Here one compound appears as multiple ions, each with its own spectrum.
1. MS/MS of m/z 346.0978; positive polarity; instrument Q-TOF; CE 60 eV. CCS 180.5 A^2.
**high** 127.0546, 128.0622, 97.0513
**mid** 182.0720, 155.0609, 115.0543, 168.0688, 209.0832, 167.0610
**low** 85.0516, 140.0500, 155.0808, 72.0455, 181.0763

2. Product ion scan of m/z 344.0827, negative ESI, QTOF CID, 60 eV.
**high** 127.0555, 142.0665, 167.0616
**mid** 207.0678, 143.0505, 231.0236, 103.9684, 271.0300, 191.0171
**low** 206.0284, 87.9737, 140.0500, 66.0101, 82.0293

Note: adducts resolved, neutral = 345.0905 from 346.0978 as [M+H]+; 345.0900 from 344.0827 as [M-H]-.
FORMULA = C15H15N5O3S
FRAGMENTS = from the [M+H]+ precursor, 128.0622 C10H8+; 127.0546 C10H7+; 97.0513 C3H5N4+; 85.0516 C2H5N4+
SMILES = CNC(=O)Cn1cnc(NS(=O)(=O)c2cccc3ccccc23)n1
NAME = N-methyl-2-[3-(naphthalene-1-sulfonamido)-1H-1,2,4-triazol-1-yl]acetamide
